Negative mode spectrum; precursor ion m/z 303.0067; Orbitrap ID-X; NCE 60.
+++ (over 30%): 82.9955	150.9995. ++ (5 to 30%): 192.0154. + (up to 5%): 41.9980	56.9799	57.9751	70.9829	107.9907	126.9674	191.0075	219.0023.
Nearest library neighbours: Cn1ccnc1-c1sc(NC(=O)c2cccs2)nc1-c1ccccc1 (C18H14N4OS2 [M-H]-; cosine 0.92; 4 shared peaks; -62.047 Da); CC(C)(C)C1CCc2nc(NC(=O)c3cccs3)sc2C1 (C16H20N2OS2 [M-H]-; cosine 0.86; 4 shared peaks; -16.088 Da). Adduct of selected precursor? [M-H]-. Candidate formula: C14H9FN2OS2. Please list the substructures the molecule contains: amide; benzene ring; thiophene; thiazole; aryl fluoride. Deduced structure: O=C(Nc1nc(-c2ccc(F)cc2)cs1)c1cccs1.
